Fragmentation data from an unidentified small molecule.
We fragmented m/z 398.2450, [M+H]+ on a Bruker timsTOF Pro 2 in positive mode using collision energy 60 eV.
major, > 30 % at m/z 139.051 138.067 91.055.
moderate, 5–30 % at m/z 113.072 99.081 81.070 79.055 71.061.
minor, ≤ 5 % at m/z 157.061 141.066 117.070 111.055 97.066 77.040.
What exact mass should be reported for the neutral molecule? 397.2365. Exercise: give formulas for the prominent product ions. 141.066 C6H9N2O2+, 139.051 C6H7N2O2+, 138.067 C6H8N3O+, 113.072 C5H9N2O+, 99.081 C6H11O+, 91.055 C7H7+, 81.070 C6H9+, 79.055 C6H7+. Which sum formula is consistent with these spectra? C23H31N3O3. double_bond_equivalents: 10. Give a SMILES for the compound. Cc1nn(C)c(OCC2CCCCO2)c1C(=O)NCC1CC(c2ccccc2)C1.
